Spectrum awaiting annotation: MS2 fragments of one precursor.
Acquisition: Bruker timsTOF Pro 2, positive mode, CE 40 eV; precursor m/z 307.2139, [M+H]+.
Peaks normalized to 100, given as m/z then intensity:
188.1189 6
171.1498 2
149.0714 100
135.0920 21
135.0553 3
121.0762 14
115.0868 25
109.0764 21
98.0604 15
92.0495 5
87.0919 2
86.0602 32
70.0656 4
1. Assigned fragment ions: 188.1189 C11H14N3+; 149.0714 C8H9N2O+; 135.0920 C8H11N2+; 121.0762 C7H9N2+; 115.0868 C5H11N2O+; 109.0764 C6H9N2+; 98.0604 C5H8NO+; 86.0602 C4H8NO+
2. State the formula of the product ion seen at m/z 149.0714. C8H9N2O+
3. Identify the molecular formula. C16H26N4O2
4. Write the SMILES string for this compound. CC(C)(C)NC(=O)C(C)N(C)CC(=O)Nc1cccc(C)n1
